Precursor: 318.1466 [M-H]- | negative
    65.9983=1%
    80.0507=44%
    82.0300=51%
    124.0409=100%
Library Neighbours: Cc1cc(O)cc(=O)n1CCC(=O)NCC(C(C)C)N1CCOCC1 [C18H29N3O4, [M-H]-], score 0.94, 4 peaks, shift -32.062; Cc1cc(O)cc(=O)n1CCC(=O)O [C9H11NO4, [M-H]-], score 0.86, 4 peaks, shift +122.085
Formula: C16H21N3O4
Smiles: Cc1cc(O)cc(=O)n1CCC(=O)N1CCCC2C(=O)NCC21
Instrument: Bruker timsTOF Pro 2
Collision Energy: 60 eV
Ccs: 173.6
